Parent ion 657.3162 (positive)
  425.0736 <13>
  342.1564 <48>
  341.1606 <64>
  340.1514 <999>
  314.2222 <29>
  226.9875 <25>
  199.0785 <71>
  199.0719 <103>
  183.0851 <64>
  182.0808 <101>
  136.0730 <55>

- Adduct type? [2M+Na]+
- What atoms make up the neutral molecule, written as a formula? C18H23NO4
- Top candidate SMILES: C1C(C(=O)N(CC(=O)O)C2CCOCC2)C1c1ccccc1C
- MS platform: Bruker timsTOF Pro 2
- Energy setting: 40 eV
- Collision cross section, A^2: 257.1
